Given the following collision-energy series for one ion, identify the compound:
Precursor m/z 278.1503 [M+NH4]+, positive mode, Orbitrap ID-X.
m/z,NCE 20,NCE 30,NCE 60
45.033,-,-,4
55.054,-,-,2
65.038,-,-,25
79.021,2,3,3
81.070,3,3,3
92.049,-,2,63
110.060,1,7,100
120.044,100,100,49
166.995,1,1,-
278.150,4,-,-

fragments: 120.044 C7H6NO+; 92.049 C6H6N+; 65.038 C5H5+
formula: C14H16N2O3
smiles: CN1Cc2c(NC(=O)C3(C)COC3)cccc2C1=O
